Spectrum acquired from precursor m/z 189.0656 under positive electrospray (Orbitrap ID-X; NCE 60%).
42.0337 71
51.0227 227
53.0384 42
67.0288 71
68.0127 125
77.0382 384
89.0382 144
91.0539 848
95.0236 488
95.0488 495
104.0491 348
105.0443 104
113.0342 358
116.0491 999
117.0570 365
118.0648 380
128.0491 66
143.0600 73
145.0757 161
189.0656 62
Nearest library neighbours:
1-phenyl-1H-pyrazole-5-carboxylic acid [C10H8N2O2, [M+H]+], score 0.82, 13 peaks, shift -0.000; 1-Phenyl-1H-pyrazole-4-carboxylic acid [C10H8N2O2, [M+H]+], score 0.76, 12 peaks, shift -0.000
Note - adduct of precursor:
[M+H]+
Candidate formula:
C10H8N2O2
Assign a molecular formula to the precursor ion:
C10H9N2O2+
Assign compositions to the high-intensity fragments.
145.0757 C9H9N2+, 143.0600 C9H7N2+, 113.0342 C4H5N2O2+, 95.0236 C4H3N2O+, 77.0382 C6H5+
Q: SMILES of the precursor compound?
O=C(O)c1cncn1-c1ccccc1
